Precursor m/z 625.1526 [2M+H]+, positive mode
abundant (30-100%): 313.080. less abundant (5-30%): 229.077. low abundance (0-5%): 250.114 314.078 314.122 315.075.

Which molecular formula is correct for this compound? C12H16N4O2S2
Instrument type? Bruker timsTOF Pro 2
Which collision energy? 20/40/60 eV combined
CCS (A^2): 232.8
